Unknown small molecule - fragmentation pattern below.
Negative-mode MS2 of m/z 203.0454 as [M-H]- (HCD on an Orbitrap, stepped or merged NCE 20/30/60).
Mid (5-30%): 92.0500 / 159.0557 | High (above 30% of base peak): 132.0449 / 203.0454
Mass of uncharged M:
204.0535
Q: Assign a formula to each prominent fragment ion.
159.0557 C9H7N2O-
Which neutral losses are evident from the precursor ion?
CO2 (carbon dioxide) to 159.0557
Which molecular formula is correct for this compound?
C10H8N2O3
What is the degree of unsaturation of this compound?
8
Substructures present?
carboxylic acid; benzene ring; pyrazole
Structure, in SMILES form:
O=C(O)c1nn(-c2ccccc2)cc1O
